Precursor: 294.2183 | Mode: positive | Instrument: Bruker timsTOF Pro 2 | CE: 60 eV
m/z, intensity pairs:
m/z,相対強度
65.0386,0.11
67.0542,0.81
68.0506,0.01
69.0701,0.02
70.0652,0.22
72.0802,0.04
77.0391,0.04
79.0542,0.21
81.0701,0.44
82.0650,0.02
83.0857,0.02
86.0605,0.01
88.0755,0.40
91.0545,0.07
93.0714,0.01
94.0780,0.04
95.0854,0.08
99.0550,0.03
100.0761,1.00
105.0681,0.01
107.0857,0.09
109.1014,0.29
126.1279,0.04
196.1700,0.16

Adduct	[M+H]+
Neutral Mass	293.2103
Formula	C16H27N3O2
Precursor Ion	C16H28N3O2+
Fragments	109.1014 C8H13+; 100.0761 C5H10NO+; 88.0755 C4H10NO+; 81.0701 C6H9+; 67.0542 C5H7+
Groups	tertiary amine, urea, morpholine, alkyne
Smiles	C1CCC(CNC(=O)NCC#C)(CN2CCOCC2)CC1
Name	1-({1-[(morpholin-4-yl)methyl]cyclohexyl}methyl)-3-(prop-2-yn-1-yl)urea
